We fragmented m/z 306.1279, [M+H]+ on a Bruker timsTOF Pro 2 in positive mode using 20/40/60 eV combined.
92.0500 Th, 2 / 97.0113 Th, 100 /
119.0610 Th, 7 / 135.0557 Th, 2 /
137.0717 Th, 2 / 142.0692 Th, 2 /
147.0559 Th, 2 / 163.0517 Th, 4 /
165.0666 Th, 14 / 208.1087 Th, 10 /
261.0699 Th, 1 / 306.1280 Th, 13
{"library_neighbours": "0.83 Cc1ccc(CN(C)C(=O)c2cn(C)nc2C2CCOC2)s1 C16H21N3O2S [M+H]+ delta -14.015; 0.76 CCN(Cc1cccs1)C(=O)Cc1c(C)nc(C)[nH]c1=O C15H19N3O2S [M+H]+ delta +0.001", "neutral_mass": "305.1198", "formula": "C15H19N3O2S", "fragments": "208.1087 C10H14N3O2+; 165.0666 C8H9N2O2+; 163.0517 C8H7N2O2+; 119.0610 C7H7N2+; 97.0113 C5H5S+", "rdbe": "8", "smiles": "CCN(Cc1cccs1)C(=O)c1c[nH]nc1C1CCOC1", "name": "N-ethyl-3-(oxolan-3-yl)-N-[(thiophen-2-yl)methyl]-1H-pyrazole-4-carboxamide"}
